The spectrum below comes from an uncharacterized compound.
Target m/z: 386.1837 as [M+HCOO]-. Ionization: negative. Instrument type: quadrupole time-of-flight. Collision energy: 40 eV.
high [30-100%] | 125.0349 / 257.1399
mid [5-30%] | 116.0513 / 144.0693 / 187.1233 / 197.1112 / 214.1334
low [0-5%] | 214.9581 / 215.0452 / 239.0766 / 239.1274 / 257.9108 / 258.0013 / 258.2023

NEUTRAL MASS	341.1852
PRECURSOR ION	C19H24N5O4-
FORMULA	C18H23N5O2
GROUPS	lactam; urea; benzene ring; pyrazole
SMILES	CCCc1c(NC(=O)NC2CNC(=O)C2)cnn1-c1ccc(C)cc1
NAME	3-[1-(4-methylphenyl)-5-propyl-1H-pyrazol-4-yl]-1-(5-oxopyrrolidin-3-yl)urea
